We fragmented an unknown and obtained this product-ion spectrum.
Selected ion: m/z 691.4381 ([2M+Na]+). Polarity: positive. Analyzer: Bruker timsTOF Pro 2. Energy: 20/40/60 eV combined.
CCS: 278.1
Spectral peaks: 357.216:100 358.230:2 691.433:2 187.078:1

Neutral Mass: 334.2256
Precursor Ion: C38H60N4NaO6+
Fragments: 357.216 C19H30N2NaO3+
Formula: C19H30N2O3
Rdbe: 6
Groups: amide, methoxy, primary amine, benzene ring, piperidine
Smiles: C(Oc1ccc(C(=O)N2CCCC(C(C)N)C2)cc1OC)C(C)C
